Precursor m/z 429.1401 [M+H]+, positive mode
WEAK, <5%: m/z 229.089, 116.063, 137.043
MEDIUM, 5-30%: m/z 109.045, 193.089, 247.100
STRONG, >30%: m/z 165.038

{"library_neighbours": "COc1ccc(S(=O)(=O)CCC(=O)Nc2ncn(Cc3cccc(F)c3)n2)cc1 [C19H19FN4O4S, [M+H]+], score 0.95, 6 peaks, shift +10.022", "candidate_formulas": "C18H28ClF2O5P (-0.6 ppm), C21H21FN4O3S (+2.3 ppm), C15H29ClF4N2OS2 (-4.1 ppm), C16H27F2N2O5PS (-4.2 ppm), C16H25ClF3N4O2P (-6.4 ppm); 234 CHNOPSFCl formulas within 10 ppm", "formula": "C21H21FN4O3S", "precursor_ion": "C21H22FN4O3S+", "fragments": "247.100 C12H12FN4O+; 109.045 C7H6F+", "smiles": "O=C(CCS(=O)(=O)c1ccc2c(c1)CCC2)Nc1ncn(Cc2cccc(F)c2)n1", "instrument": "Bruker timsTOF Pro 2", "collision_energy": "40 eV", "ccs": "210.3"}
